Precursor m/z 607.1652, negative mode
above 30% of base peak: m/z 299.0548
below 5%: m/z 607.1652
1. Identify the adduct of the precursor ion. [M-H]-
2. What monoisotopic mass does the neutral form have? 608.1741
3. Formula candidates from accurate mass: C20H33FN2O18 (+2.0 ppm), C28H32O15 (-2.7 ppm), C19H28F4N6O12 (+3.9 ppm); 471 CHNOPSFCl formulas within 5 ppm
4. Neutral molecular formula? C28H32O15
5. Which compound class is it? Flavonoids / Flavonoid glycosides
6. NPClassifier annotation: Shikimates and Phenylpropanoids / Flavonoids / Flavones
7. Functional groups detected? phenol, alcohol, methoxy, glycoside, benzene ring
8. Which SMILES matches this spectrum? c12c(O)cc(OC3OC(COC4OC(C)C(O)C(O)C4O)C(O)C(O)C3O)cc1oc(-c1ccc(OC)c(O)c1)cc2=O
9. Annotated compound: diosmin
10. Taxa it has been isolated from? Citrus reticulata, Citrus deliciosa, Pratia nummularia, Mentha x piperita and others
11. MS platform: Orbitrap ID-X
12. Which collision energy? NCE 20
